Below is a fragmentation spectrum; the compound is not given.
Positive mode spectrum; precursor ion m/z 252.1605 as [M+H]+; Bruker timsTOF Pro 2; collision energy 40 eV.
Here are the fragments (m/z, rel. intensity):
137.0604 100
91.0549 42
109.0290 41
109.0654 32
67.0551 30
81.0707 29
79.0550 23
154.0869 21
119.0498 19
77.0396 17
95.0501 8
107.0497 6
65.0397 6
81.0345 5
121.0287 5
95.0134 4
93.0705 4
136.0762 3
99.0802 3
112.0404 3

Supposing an [M+H]+ ion, M works out to 252.1605 - 1.0073 = 251.1532 Da.
At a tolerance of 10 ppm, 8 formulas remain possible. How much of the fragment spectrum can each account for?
C7H21N7OS +1.6 ppm, 7%
C14H21NO3 +4.3 ppm, 82%
C12H18FN5 -5.6 ppm, 24%
C8H22N5O2P +8.4 ppm, 21%
Assigning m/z 137.0604 as C8H9O2+ works for C14H21NO3; the same peak has no subformula in C12H18FN5.
Formula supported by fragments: C14H21NO3, +4.3 ppm, RDBE 5.
Taking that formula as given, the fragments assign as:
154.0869 C8H12NO2+, loss of C6H10O
137.0604 C8H9O2+, loss of C6H13NO
119.0498 C8H7O+, loss of C6H15NO2
109.0654 C7H9O+, loss of C7H13NO2
109.0290 C6H5O2+, loss of C8H17NO
91.0549 C7H7+, loss of C7H15NO3
81.0707 C6H9+, loss of C8H13NO3
79.0550 C6H7+, loss of C8H15NO3
67.0551 C5H7+, loss of C9H15NO3
Observed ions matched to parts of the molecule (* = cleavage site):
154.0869 *NC(=O)c1occc1C(C)C
137.0604 *C(=O)c1occc1C(C)C
109.0654 *c1occc1C(C)C
67.0551 *CC(*)C1CC1
Identity: N-(1-cyclopropyl-2-methoxyethyl)-3-(propan-2-yl)furan-2-carboxamide, C14H21NO3, structure COCC(NC(=O)c1occc1C(C)C)C1CC1.
